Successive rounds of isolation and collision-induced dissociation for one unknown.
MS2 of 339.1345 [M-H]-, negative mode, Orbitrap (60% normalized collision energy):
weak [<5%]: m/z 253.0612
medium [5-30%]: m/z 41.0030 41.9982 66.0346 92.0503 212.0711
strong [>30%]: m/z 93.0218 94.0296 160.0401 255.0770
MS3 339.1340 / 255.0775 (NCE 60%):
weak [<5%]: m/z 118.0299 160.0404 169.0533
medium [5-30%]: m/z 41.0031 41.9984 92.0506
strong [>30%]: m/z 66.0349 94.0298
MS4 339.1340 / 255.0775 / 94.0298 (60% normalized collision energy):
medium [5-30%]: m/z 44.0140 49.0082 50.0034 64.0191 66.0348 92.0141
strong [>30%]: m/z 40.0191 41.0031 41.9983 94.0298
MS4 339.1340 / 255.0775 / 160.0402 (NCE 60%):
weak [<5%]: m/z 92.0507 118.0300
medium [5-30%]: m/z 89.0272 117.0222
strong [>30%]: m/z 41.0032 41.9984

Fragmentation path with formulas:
C19H19N2O4-, minus C5H8O gives C14H11N2O3-, minus C9H7NO2 gives C5H4NO-
C19H19N2O4-, minus C5H8O gives C14H11N2O3-, minus C5H5NO gives C9H6NO2-
Q: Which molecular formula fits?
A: C19H20N2O4
Q: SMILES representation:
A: CC(=O)c1ccc(NC(=O)c2ccnc(OC3CCOCC3)c2)cc1
